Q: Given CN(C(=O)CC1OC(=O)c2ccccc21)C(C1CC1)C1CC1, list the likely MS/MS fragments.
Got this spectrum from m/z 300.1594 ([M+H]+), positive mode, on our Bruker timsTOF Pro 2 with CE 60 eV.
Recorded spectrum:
strong (>30%): 133.029 77.039 105.034
medium (5-30%): 103.055 131.050 67.054 82.066 96.081 93.071 95.086 91.056 84.081
CCS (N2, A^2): 166.9
